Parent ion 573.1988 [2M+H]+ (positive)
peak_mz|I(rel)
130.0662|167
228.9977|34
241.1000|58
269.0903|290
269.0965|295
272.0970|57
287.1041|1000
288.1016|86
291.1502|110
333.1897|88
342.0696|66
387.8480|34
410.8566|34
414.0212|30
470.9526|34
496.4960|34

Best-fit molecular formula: C15H14N2O4
Q: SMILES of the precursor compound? O=C(O)C1CC1C(=O)NCc1cc(=O)[nH]c2ccccc12
MS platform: Bruker timsTOF Pro 2
Collision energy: 40 eV
CCS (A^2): 274.3
